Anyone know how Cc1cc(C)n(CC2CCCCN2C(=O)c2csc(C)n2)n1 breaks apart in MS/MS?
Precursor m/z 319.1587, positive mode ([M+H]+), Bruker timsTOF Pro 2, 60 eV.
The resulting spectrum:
84.9745; I=0.04 / 98.0063; I=0.18 = C4H4NS+ / 125.0173; I=0.02 = C5H5N2S+ / 126.0013; I=1.00 = C5H4NOS+ / 223.0905; I=0.05 = C11H15N2OS+
Collision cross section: 175.2
